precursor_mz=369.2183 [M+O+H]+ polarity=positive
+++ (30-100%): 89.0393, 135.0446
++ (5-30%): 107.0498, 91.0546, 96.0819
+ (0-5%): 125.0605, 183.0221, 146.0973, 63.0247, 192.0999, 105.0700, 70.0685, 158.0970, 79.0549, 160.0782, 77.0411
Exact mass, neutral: 352.2151
Candidate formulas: C17H31F3N2S (+0.3 ppm), C22H28N2O2 (+2.9 ppm), C16H30F2N2O4 (-3.6 ppm), C11H28N8O5 (-6.1 ppm); 31 CHNOPSFCl formulas within 10 ppm
Which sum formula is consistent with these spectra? C22H28N2O2
For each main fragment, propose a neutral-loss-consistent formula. 135.0446 C8H7O2+; 107.0498 C7H7O+; 89.0393 C7H5+
Anything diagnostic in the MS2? 91.0546 = benzyl/tropylium
Putative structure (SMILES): O=C(c1cccc(CO)c1)N1CCCN(CCCc2ccccc2)CC1
Instrument: Bruker timsTOF Pro 2
Collision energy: 60 eV
Collision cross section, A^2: 195.7
